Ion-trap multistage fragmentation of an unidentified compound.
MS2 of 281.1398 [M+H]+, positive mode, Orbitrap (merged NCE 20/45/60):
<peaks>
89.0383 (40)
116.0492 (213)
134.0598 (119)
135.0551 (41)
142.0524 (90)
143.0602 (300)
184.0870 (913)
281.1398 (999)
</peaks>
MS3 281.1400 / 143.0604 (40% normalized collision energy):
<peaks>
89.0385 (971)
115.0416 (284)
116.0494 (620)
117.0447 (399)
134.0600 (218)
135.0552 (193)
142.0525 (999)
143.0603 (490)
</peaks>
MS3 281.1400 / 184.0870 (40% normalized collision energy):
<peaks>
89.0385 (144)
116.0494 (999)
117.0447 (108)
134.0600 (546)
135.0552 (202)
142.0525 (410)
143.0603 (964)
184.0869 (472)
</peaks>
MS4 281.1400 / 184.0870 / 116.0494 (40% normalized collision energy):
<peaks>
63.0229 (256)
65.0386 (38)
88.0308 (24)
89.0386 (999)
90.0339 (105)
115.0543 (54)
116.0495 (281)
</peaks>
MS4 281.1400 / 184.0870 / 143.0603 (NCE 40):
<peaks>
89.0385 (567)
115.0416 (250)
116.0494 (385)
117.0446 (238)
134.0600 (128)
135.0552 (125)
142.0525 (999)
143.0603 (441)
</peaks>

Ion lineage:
C16H17N4O+, minus C7H10N2O gives C9H7N2+
Which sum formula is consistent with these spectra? C16H16N4O
Common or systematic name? 4-ethyl-2-methyl-6-[4-(1H-pyrazol-1-yl)phenoxy]pyrimidine
Structural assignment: CCc1cc(Oc2ccc(-n3cccn3)cc2)nc(C)n1
